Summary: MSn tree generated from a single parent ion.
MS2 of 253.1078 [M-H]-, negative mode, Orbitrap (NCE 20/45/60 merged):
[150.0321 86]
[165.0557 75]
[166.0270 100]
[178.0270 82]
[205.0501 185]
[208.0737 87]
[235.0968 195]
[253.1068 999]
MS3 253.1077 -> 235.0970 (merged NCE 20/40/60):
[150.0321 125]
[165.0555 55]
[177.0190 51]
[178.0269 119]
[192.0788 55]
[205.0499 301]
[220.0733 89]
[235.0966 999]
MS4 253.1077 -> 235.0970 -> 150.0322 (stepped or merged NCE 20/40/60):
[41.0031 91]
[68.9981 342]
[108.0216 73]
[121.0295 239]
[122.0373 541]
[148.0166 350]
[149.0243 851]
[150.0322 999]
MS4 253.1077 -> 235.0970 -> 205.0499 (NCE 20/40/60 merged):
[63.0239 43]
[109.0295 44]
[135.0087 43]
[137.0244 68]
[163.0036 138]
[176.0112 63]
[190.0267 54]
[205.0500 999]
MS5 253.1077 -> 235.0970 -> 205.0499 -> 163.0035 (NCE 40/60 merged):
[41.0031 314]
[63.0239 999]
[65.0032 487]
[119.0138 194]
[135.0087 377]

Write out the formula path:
C13H17O5- -(H2O)-> C13H15O4- -(C5H9O)-> C8H6O3-
C13H17O5- -(H2O)-> C13H15O4- -(C2H6)-> C11H9O4- -(C3H6)-> C8H3O4-
{"formula": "C13H18O5", "np_class": "Polyketides / Phloroglucinols", "smiles": "CCCC(=O)c1c(OC)cc(O)c(CCO)c1O", "name": "Phomalone"}
